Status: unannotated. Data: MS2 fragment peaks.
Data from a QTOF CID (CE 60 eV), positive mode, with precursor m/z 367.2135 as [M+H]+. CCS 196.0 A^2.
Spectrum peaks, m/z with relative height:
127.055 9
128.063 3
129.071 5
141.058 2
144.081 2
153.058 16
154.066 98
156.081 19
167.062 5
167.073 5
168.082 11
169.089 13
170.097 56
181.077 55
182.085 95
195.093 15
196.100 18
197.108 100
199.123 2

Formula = C21H26N4O2
Groups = amide; aniline nitrogen; benzene ring; pyridine; piperidine
Smiles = CN(C)c1ccc(-c2cncc(C(=O)N3CCCC(CC(N)=O)C3)c2)cc1
